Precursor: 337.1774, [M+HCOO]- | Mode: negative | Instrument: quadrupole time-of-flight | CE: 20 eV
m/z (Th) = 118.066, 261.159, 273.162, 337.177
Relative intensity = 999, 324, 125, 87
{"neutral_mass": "292.1787", "formula": "C16H24N2O3", "rdbe": "6", "smiles": "COC1CCCCC1NC(=O)NC(CO)c1ccccc1"}
